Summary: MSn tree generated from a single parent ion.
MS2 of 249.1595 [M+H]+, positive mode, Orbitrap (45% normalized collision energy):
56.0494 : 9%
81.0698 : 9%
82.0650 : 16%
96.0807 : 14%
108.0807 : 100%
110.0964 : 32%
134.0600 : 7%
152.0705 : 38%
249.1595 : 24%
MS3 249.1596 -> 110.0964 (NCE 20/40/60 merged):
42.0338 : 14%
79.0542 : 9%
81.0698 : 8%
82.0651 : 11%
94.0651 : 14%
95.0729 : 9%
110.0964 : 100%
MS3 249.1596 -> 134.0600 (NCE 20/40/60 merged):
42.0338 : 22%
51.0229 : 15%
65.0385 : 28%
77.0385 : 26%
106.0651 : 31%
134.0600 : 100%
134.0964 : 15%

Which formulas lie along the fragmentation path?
C14H21N2O2+ -(C7H9NO2)-> C7H12N+
C14H21N2O2+ -(C6H13NO)-> C8H8NO+
{"formula": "C14H20N2O2", "smiles": "C1CN2CCC1C(n1c(C)cc(C(=O)O)c1C)C2"}
